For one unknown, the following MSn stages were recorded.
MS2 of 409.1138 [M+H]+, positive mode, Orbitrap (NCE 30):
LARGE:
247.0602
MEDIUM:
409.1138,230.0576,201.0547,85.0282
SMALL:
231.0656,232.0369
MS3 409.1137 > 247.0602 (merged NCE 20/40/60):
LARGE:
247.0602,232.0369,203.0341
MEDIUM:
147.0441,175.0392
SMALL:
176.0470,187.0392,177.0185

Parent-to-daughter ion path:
C19H21O10+ -(C6H10O5)-> C13H11O5+
- What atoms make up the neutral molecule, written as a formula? C19H20O10
- What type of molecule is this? Benzopyrans / 1-benzopyrans
- Pathway/superclass/class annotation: Polyketides / Chromanes / Chromones
- Annotated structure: COc1c2ccoc2cc2oc(COC3OC(CO)C(O)C(O)C3O)cc(=O)c12
- Proposed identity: Khelloside
